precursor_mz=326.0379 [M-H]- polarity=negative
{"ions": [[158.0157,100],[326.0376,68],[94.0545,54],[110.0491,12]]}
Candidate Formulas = C13H14ClN3O3S (+2.3 ppm), C11H7F6N3O2 (+2.8 ppm), C9H4F3N9O2 (+3.6 ppm); 92 CHNOPSFCl formulas within 10 ppm
Formula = C13H14ClN3O3S
Fragments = 94.0545 C5H6N2-
Smiles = Cc1n[nH]c(C)c1S(=O)(=O)N1CCOc2ccc(Cl)cc21
Instrument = Bruker timsTOF Pro 2
Collision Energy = 20/40/60 eV combined
Ccs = 165.2
